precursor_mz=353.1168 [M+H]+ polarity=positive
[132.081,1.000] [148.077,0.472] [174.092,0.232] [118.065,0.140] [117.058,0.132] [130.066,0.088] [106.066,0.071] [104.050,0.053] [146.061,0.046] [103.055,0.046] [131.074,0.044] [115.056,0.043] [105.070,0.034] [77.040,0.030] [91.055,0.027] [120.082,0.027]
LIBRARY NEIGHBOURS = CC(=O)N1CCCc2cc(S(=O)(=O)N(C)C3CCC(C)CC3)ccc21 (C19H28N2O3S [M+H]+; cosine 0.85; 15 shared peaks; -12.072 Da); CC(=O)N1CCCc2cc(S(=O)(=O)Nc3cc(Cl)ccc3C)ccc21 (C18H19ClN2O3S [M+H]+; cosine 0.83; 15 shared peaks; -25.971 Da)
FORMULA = C16H20N2O5S
PRECURSOR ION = C16H21N2O5S+
FRAGMENTS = 174.092 C11H12NO+; 148.077 C9H10NO+; 132.081 C9H10N+
GROUPS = carboxylic acid; amide; sulfonamide; benzene ring
SMILES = CC(=O)N1CCCc2cc(S(=O)(=O)NC3CC(C(=O)O)C3)ccc21
NAME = (1r,3r)-3-(1-acetyl-1,2,3,4-tetrahydroquinoline-6-sulfonamido)cyclobutane-1-carboxylic acid
INSTRUMENT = Bruker timsTOF Pro 2
COLLISION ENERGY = 60 eV
CCS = 190.4
